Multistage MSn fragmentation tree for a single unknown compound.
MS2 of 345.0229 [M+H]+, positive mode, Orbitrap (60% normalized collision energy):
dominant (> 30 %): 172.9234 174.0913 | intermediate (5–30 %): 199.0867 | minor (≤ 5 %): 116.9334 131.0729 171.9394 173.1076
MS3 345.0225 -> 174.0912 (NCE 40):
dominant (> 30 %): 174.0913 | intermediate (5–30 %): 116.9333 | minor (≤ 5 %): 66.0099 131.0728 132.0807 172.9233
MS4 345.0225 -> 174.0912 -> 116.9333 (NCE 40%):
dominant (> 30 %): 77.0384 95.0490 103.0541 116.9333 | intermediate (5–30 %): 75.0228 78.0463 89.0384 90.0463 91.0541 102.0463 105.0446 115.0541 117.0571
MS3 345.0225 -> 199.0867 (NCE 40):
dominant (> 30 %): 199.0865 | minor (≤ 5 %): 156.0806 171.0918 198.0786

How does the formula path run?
C16H14BrN2O2+ -(C4H3BrO)-> C12H11N2O+
{"formula": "C16H13BrN2O2", "smiles": "Cc1ccc2nc(C)cc(NC(=O)c3ccc(Br)o3)c2c1"}
